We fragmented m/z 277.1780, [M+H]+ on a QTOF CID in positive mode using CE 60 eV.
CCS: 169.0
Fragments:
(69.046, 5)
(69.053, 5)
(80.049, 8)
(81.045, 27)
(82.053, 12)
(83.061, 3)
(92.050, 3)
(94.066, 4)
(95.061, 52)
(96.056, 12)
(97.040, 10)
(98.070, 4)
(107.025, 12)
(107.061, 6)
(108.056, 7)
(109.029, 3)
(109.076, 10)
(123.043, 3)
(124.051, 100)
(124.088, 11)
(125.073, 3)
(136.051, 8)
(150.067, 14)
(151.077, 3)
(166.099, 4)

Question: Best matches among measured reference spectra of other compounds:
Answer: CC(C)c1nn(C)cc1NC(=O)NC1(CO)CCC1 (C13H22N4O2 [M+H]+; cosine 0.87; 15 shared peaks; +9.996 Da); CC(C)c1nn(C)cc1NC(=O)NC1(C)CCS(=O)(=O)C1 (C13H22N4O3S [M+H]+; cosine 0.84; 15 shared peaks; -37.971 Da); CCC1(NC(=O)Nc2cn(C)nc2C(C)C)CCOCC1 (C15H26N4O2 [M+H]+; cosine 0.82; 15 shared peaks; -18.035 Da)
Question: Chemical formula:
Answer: C13H20N6O
Question: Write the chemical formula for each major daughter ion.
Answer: 150.067 C7H8N3O+, 124.088 C6H10N3+, 124.051 C5H6N3O+, 107.025 C5H3N2O+, 96.056 C4H6N3+, 95.061 C5H7N2+, 82.053 C4H6N2+, 81.045 C4H5N2+
Question: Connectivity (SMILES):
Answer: CC(C)c1nn(C)cc1NC(=O)NCCc1cn[nH]c1
